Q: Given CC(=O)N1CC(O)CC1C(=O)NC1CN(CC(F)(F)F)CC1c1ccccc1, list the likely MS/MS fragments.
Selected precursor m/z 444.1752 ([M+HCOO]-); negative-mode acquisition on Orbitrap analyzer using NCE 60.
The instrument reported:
strong (>30%): 129.0664 [C5H9N2O2-]
medium (5-30%): 41.9981 [CNO-] 72.0450 [C3H6NO-] 111.0559 [C5H7N2O-] 318.1419 [C17H18F2N3O-] 336.1525 [C17H20F2N3O2-]
weak (<5%): 44.9977 99.0359 100.0399 [C4H6NO2-] 107.0246 [C5H3N2O-] 127.0508 [C5H7N2O2-]
